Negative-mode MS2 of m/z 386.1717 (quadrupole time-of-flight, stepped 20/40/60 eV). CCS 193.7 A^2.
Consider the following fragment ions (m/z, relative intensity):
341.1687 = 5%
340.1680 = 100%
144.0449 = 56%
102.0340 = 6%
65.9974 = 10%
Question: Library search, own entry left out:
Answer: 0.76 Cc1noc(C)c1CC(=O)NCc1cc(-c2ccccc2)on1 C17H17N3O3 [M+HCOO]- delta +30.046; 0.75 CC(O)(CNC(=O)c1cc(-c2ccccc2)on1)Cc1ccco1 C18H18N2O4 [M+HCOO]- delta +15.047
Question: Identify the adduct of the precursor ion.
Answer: [M+HCOO]-
Question: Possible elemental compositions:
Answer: C19H23N3O3 (-1.3 ppm), C10H25FN7O3P (-1.6 ppm), C7H20F5N9O (+7.0 ppm); 42 CHNOPSFCl formulas within 10 ppm
Question: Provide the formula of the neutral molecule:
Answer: C19H23N3O3
Question: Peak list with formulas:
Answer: 340.1680 C19H22N3O3-; 144.0449 C9H6NO-; 65.9974 C3NO-
Question: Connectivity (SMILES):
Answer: C(C(C)C)N1CC(C(=O)NCc2ncc(-c3ccccc3)o2)CC1=O
